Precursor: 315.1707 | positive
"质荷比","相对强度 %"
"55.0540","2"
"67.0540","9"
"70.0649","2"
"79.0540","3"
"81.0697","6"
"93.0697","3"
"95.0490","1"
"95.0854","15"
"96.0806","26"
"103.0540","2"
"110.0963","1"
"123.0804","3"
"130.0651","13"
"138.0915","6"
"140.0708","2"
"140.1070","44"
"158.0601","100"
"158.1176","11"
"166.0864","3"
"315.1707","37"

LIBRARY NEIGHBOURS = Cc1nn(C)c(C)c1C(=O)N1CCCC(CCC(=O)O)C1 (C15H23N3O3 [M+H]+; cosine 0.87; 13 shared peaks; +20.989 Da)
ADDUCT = [M+H]+
CANDIDATE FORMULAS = C18H22N2O3 (+1.2 ppm), C16H27O4P (-4.1 ppm), C8H23FN8O2S (-4.6 ppm); 19 CHNOPSFCl formulas within 5 ppm
FORMULA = C18H22N2O3
SMILES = Cc1[nH]c2ccccc2c1C(=O)N1CCCC(CCC(=O)O)C1
INSTRUMENT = Orbitrap ID-X
COLLISION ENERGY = merged NCE 20/30/60
